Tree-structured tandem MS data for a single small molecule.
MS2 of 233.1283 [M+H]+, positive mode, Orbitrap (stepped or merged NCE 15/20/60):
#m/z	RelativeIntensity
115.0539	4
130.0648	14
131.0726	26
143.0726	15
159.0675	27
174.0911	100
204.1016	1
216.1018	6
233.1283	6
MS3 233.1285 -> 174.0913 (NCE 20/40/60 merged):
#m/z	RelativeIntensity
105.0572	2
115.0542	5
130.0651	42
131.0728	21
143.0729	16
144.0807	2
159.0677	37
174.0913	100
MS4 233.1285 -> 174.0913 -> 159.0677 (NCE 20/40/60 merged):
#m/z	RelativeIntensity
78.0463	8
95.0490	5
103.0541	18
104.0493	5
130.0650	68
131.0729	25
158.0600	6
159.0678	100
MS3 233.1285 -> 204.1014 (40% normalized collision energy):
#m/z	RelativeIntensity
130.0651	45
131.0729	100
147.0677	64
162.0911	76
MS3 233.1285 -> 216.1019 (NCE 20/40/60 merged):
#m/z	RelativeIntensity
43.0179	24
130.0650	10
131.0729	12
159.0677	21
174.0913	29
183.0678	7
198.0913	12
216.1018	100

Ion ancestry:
C13H17N2O2+ -(C2H5NO)-> C11H12NO+ -(CH3)-> C10H9NO+
C13H17N2O2+ -(CH3N)-> C12H14NO2+
C13H17N2O2+ -(H3N)-> C13H14NO2+
formula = C13H16N2O2
class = Indoles and derivatives / Indoles
np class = Alkaloids > Tryptophan alkaloids
smiles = COc1ccc2[nH]cc(CCNC(C)=O)c2c1
name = Melatonin
reported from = Homo sapiens, Trigonella foenum-graecum and 8 more
